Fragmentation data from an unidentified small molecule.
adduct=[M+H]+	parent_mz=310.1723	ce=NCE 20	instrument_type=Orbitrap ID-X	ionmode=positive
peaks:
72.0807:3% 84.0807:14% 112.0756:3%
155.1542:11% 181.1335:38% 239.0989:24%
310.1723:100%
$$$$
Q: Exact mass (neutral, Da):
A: 309.1653
Q: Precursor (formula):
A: C16H22F2N3O+
Q: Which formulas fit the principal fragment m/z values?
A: 239.0989 C12H13F2N2O+, 181.1335 C10H17N2O+, 84.0807 C5H10N+
Q: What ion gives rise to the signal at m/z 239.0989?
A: C12H13F2N2O+
Q: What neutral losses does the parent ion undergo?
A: C4H9N (pyrrolidine) to 239.0989
Q: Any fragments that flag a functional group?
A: 84.0807 = tetrahydropyridinium (piperidine type)
Q: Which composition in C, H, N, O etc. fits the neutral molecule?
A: C16H21F2N3O
Q: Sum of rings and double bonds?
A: 7
Q: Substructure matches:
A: tertiary amine, urea, benzene ring, piperidine, pyrrolidine, aryl fluoride
Q: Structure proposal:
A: C1CCN(C(=O)Nc2cc(F)ccc2F)CC1N1CCCC1
